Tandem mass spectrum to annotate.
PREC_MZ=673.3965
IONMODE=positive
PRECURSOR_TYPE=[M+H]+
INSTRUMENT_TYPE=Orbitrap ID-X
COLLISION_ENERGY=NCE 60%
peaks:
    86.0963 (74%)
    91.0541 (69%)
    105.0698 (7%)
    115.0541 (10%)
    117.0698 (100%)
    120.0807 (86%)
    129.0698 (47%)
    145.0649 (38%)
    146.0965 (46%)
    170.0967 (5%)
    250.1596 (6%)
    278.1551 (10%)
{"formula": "C39H52N4O6", "smiles": "CC(C)CC(NC(=O)C(Cc1ccccc1)CC(O)C(Cc1ccccc1)NC(=O)OC(C)(C)C)C(=O)NC(Cc1ccccc1)C(N)=O"}
